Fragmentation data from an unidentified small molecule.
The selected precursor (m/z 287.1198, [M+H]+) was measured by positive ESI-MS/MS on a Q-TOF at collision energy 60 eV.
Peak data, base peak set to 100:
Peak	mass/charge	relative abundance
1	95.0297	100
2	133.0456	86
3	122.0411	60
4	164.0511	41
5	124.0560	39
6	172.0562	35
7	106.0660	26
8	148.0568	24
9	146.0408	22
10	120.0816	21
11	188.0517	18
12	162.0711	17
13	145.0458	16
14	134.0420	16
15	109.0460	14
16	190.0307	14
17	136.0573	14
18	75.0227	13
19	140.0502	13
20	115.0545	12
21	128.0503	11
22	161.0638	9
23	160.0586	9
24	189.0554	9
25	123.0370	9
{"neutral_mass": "286.1118", "precursor_ion": "C16H16FN2O2+", "fragments": "188.0517 C11H7FNO+; 172.0562 C11H7FN+; 162.0711 C10H9FN+; 109.0460 C7H6F+; 95.0297 C6H4F+", "formula": "C16H15FN2O2", "smiles": "O=C(c1ccc(=O)n(-c2ccc(F)cc2)c1)N1CCCC1", "name": "1-(4-fluorophenyl)-5-(pyrrolidine-1-carbonyl)-1,2-dihydropyridin-2-one"}
